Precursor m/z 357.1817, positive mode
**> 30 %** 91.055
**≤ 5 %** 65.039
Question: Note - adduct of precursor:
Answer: [M+H]+
Question: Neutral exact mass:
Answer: 356.1736
Question: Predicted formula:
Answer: C20H24N2O4
Question: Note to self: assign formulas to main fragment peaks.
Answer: 91.055 C7H7+
Question: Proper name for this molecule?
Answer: 2-(benzyloxy)-N-[(4-methoxyoxan-4-yl)methyl]pyridine-4-carboxamide
Question: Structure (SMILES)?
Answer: O(C)C1(CNC(=O)c2ccnc(OCc3ccccc3)c2)CCOCC1
Question: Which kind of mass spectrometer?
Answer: Bruker timsTOF Pro 2
Question: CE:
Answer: 60 eV
Question: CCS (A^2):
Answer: 192.1
